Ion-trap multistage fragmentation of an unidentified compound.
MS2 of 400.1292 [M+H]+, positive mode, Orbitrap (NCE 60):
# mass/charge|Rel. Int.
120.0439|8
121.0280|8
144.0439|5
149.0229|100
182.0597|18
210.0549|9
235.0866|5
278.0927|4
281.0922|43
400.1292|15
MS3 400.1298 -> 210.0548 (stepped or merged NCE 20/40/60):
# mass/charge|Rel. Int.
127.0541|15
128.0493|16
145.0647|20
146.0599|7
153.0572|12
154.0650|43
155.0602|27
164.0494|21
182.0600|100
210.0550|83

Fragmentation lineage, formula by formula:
C23H18N3O4+ -(C10H10N2O2)-> C13H8NO2+
- What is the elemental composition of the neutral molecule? C23H17N3O4
- Top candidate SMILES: Cc1nc2ccccc2c(=O)n1-c1cccc(NC(=O)c2ccc3c(c2)OCO3)c1
